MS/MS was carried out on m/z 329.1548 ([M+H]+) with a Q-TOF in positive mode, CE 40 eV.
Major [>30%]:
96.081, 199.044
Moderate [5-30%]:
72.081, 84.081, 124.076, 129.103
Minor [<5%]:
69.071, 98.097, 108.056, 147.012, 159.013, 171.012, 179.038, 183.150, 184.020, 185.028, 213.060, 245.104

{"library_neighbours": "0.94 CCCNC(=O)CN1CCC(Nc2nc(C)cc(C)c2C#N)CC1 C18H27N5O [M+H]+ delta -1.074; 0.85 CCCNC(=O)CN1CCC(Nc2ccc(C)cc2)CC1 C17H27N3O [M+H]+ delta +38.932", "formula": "C15H22ClFN4O", "precursor_ion": "C15H23ClFN4O+", "fragments": "199.044 C9H9ClFN2+; 183.150 C10H19N2O+; 147.012 C5H5ClFN2+; 129.103 C6H13N2O+; 124.076 C7H10NO+; 96.081 C6H10N+; 84.081 C5H10N+; 72.081 C4H10N+", "groups": "amide; tertiary amine; pyridine; piperidine; aryl fluoride; aryl chloride", "smiles": "C1CN(CC(=O)NCCC)CCC1Nc1ncc(Cl)cc1F"}
